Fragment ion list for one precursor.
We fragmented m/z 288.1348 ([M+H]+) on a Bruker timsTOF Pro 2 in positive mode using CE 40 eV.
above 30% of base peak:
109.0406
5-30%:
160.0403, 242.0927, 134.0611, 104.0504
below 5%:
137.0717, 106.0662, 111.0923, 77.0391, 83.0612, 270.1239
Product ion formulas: 242.0927 C13H12N3O2+; 160.0403 C9H6NO2+; 137.0717 C7H9N2O+; 134.0611 C8H8NO+; 109.0406 C5H5N2O+; 104.0504 C7H6N+
Proposed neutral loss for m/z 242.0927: C2H6O
Which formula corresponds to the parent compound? C15H17N3O3
double_bond_equivalents: 9
Detected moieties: carboxylic acid; amide; benzene ring; pyrazole
Give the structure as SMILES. C(C)n1nc(C)cc1C(=O)Nc1ccc(C)cc1C(=O)O
Can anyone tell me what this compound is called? 2-(1-ethyl-3-methyl-1H-pyrazole-5-amido)-5-methylbenzoic acid
